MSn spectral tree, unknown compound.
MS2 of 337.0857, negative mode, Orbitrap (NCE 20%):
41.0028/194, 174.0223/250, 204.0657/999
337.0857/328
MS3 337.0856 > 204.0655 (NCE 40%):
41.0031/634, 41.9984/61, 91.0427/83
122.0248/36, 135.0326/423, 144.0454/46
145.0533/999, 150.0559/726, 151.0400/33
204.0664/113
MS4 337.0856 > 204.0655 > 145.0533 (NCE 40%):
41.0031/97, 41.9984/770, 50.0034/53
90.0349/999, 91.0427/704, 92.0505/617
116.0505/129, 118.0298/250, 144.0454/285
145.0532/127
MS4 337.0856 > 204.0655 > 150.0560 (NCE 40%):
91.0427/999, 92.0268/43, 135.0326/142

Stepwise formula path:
C15H17N2O5S- -(C4H7NO2S)-> C11H10NO3- -(C2H3O2)-> C9H7NO-
C15H17N2O5S- -(C4H7NO2S)-> C11H10NO3- -(C3H2O)-> C8H8NO2-
Ion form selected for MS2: [M-H]-. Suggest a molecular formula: C15H18N2O5S. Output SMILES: COC(=O)c1ccc(NC(=O)C2CN(S(=O)(=O)C3CC3)C2)cc1.
